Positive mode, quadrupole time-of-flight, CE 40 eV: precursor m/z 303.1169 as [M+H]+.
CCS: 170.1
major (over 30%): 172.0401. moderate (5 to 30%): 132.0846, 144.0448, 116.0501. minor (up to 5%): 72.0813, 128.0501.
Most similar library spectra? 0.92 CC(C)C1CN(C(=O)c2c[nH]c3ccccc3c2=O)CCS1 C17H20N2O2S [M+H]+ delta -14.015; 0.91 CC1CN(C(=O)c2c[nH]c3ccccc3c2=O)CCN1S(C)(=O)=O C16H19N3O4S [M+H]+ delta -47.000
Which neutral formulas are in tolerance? C16H18N2O2S (+2.4 ppm), C15H23ClO2S (-3.7 ppm), C18H16F2O2 (-7.3 ppm); 48 CHNOPSFCl formulas within 10 ppm
Molecular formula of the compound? C16H18N2O2S
Exercise: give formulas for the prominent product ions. 172.0401 C10H6NO2+; 144.0448 C9H6NO+; 132.0846 C6H14NS+; 128.0501 C9H6N+; 116.0501 C8H6N+; 72.0813 C4H10N+
Ring/double-bond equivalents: 9
Which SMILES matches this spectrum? C1CN(C(=O)c2c[nH]c3ccccc3c2=O)CC(C)(C)S1
